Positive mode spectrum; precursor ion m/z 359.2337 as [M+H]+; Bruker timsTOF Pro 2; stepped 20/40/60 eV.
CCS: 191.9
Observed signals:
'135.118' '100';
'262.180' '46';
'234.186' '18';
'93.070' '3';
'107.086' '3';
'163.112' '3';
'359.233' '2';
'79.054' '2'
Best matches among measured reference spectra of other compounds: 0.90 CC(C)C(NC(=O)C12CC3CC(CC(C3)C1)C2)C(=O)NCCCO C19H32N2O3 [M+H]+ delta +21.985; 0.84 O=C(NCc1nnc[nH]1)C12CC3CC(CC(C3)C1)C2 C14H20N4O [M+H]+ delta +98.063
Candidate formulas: C14H30N8OS (+0.3 ppm), C21H30N2O3 (+2.2 ppm), C18H34ClF3O (+3.9 ppm), C16H31ClN6O (+4.6 ppm), C14H27FN8O2 (+6.5 ppm); 29 CHNOPSFCl formulas within 10 ppm
Which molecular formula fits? C21H30N2O3
How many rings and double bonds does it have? 8
Give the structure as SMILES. N(Cc1ccoc1)C(=O)C(NC(=O)C12CC3CC(CC(C3)C1)C2)C(C)C
